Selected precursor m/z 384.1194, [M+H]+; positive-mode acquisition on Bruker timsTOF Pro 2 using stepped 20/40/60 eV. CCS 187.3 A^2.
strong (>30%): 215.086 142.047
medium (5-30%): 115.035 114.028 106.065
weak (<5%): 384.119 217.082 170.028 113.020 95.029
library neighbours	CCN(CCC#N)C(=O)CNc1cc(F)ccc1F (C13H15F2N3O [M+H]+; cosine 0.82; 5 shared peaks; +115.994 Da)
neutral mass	383.1115
formula	C17H19F2N3O3S
rdbe	9
smiles	Cc1ccc(NC(=O)CNc2cc(F)cc(F)c2)cc1S(=O)(=O)N(C)C
